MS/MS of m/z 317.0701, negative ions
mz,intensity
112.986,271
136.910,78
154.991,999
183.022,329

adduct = [M-H]-
neutral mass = 318.0771
formula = C16H15ClN2O3
precursor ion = C16H14ClN2O3-
smiles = Cc1ccncc1NC(=O)Cc1cc(Cl)c2c(c1)OCCO2
instrument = Orbitrap ID-X
collision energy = NCE 30%
